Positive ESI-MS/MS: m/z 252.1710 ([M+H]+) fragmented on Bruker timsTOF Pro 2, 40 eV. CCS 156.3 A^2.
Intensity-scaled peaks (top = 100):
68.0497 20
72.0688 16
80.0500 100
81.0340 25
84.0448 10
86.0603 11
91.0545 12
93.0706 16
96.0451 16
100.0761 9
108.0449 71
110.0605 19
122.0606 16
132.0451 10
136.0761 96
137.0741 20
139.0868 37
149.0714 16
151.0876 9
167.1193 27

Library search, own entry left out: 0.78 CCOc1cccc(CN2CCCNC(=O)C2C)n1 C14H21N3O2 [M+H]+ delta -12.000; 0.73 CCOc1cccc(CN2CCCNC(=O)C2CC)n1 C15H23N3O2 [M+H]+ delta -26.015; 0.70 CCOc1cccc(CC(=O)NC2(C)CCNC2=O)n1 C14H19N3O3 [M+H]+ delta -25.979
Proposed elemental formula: C13H21N3O2
Major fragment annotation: 136.0761 C8H10NO+; 108.0449 C6H6NO+; 80.0500 C5H6N+
Annotated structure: CCOc1cccc(CN(C)C2CNCC2O)n1
